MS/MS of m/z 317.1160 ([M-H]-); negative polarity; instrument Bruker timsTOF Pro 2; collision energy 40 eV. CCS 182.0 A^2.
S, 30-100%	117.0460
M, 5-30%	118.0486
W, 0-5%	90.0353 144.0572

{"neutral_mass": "318.1229", "formula": "C17H14N6O", "fragments": "144.0572 C8H6N3-, 117.0460 C7H5N2-", "smiles": "O=C(NCc1ccc(-n2cccn2)nc1)c1n[nH]c2ccccc12", "name": "N-{[6-(1H-pyrazol-1-yl)pyridin-3-yl]methyl}-1H-indazole-3-carboxamide"}
